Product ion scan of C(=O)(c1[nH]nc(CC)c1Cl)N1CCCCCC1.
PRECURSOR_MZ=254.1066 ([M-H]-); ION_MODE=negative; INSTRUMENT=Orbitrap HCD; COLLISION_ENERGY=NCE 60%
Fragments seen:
73.9800		100
129.0223		52 <C5H6ClN2->
98.9753		46 <C3ClN2->
72.9721		32
254.1085		21
254.1056		20 <C12H17ClN3O->
